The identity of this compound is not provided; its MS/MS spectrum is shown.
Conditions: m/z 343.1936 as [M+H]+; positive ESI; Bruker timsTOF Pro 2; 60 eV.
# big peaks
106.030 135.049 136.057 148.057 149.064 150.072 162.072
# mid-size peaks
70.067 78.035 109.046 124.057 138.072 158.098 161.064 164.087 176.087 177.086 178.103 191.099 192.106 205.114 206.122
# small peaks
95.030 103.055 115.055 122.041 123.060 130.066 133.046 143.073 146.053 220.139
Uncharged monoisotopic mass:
342.1856
Q: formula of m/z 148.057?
C9H7FN+
Formula:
C19H23FN4O
What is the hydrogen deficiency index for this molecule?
10
Any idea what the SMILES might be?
CC(NC(=O)c1ccncc1)c1cc(F)ccc1N1CCN(C)CC1
Chemical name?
N-{1-[5-fluoro-2-(4-methylpiperazin-1-yl)phenyl]ethyl}pyridine-4-carboxamide
